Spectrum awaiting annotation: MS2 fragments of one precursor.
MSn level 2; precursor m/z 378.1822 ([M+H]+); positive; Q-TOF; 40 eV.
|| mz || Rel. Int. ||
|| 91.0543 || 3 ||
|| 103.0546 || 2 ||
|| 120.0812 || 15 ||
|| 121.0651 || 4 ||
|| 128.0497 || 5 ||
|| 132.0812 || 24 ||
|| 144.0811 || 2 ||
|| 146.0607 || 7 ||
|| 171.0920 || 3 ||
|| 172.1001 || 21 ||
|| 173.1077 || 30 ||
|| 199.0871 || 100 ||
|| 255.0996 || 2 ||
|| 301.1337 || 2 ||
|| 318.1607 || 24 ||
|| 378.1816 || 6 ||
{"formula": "C22H23N3O3", "name": "methyl 2-{[5-methyl-1-(4-methylphenyl)-1H-pyrazol-4-yl]formamido}-3-phenylpropanoate", "smiles": "COC(=O)C(Cc1ccccc1)NC(=O)c1cnn(-c2ccc(C)cc2)c1C"}
